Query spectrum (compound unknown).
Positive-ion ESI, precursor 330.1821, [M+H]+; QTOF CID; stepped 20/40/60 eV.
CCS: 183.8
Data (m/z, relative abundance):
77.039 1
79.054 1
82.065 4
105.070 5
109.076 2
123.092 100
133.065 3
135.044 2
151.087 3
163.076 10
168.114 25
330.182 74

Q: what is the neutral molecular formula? C18H23N3O3. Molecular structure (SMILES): Cc1nn(C)c(C)c1CC(=O)NC(C)(C)c1ccc2c(c1)OCO2.
